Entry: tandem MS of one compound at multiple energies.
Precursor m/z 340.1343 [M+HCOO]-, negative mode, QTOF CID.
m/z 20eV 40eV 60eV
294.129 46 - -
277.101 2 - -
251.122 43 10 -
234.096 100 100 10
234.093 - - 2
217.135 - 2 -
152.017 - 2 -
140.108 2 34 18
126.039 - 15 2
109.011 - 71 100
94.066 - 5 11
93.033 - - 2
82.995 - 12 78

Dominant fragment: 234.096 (C13H16NOS-) at low energy, 109.011 (C6H5S-) at high energy.
Q: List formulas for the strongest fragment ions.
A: 294.129 C14H20N3O2S-; 251.122 C13H19N2OS-; 234.096 C13H16NOS-; 140.108 C8H14NO-; 126.039 C6H8NS-; 109.011 C6H5S-; 94.066 C6H8N-; 82.995 C4H3S-
Q: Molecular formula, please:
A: C14H21N3O2S
Q: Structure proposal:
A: NC(=O)NC(CC(=O)NCC1CCCC1)c1cccs1
